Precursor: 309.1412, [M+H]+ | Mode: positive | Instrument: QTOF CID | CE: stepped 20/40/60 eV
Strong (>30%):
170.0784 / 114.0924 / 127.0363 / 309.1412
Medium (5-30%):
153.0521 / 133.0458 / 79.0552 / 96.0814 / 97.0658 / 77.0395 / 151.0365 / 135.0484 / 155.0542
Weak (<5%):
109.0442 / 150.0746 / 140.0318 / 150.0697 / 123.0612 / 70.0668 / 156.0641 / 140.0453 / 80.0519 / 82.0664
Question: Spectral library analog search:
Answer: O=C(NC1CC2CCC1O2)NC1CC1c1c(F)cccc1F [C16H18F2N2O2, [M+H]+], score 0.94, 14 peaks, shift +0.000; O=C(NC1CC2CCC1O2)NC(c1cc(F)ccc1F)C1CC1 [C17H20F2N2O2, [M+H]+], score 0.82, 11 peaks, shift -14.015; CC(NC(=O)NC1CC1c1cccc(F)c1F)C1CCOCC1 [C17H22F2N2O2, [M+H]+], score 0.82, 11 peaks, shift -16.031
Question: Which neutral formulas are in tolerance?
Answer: C8H20ClF3N6O (0.0 ppm), C16H18F2N2O2 (+0.9 ppm), C9H18F2N8S (-1.3 ppm), C18H22ClFO (-1.3 ppm), C10H20N4O7 (+2.4 ppm); 32 CHNOPSFCl formulas within 10 ppm
Question: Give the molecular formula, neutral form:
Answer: C16H18F2N2O2
Question: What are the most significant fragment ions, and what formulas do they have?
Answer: 170.0784 C9H10F2N+; 127.0363 C7H5F2+; 114.0924 C6H12NO+
Question: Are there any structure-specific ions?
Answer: 109.0442 = fluorobenzyl
Question: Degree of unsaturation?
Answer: 8
Question: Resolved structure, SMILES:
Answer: O=C(NC1CC2CCC1O2)NC1CC1c1ccc(F)cc1F
